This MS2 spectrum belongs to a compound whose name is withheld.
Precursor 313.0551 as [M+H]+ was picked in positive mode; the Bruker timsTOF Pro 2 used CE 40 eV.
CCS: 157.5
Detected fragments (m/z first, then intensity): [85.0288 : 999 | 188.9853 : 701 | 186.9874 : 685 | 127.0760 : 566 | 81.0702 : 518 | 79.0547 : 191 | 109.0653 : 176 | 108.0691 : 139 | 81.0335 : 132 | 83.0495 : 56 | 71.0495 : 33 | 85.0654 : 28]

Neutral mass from [M+H]+: 313.0551 - 1.0073 = 312.0478 Da.
Allowing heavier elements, C13H17BrN2O2 fits at +1.5 ppm (RDBE 6).
Given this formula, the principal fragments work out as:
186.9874 C6H8BrN2+, loss of C7H10O2
127.0760 C7H11O2+, loss of C6H7BrN2
109.0653 C7H9O+, loss of C6H9BrN2O
108.0691 C6H8N2+, loss of C7H10BrO2
85.0288 C4H5O2+, loss of C9H13BrN2
81.0702 C6H9+, loss of C7H9BrN2O2
79.0547 C6H7+, loss of C7H11BrN2O2
Substructure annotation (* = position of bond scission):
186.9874 *Nc1ncc(C)cc1Br
127.0760 *C(=O)CCC1CCCO1
108.0691 *Nc1ncc(C)cc1*
So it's Cc1cnc(NC(=O)CCC2CCCO2)c(Br)c1, which fits C13H17BrN2O2.
